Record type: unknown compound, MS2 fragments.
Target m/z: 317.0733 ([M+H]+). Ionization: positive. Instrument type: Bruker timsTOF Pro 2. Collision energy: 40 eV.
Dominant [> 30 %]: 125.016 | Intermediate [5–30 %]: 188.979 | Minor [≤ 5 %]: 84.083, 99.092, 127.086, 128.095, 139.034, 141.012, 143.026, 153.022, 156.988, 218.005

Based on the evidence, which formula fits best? C13H17ClN2O3S. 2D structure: Cc1cccc(Cl)c1S(=O)(=O)N1CCCNC(=O)C1C.
